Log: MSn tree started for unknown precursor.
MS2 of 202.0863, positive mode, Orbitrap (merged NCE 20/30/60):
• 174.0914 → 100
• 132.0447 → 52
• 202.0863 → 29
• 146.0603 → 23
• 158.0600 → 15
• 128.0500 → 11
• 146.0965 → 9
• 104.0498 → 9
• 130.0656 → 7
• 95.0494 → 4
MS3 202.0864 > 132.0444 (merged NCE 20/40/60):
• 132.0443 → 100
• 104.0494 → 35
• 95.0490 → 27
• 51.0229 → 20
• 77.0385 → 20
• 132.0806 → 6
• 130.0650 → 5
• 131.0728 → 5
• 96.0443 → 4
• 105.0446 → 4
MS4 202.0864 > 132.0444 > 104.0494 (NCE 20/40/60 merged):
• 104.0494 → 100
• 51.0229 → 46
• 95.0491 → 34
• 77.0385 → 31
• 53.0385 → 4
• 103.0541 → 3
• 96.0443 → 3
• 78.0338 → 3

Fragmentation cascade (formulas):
C12H12NO2+ -(C4H6O)-> C8H6NO+ -(CO)-> C7H6N+
{"adduct": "[M+H-H2O]+", "formula": "C12H13NO3", "smiles": "O=C(O)CCC1Cc2ccccc2NC1=O"}
